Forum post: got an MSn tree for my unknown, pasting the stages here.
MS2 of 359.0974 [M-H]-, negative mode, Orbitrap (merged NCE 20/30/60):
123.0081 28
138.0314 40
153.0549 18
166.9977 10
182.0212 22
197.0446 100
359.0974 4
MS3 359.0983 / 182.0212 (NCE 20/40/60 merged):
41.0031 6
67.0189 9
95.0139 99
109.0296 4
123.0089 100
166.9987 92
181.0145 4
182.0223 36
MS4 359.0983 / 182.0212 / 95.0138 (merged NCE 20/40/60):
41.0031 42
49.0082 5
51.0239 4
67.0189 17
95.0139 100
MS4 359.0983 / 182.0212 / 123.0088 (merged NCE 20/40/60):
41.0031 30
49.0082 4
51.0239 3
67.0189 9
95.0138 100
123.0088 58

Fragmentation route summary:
C15H19O10-, minus C7H13O5 gives C8H6O5-, minus C3H3O3 gives C5H3O2-
C15H19O10-, minus C7H13O5 gives C8H6O5-, minus C2H3O2 gives C6H3O3-
Formula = C15H20O10
Smiles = O(C)c1cc(C(=O)O)cc(OC)c1OC1OC(CO)C(O)C(O)C1O
Name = Glucosyringic acid
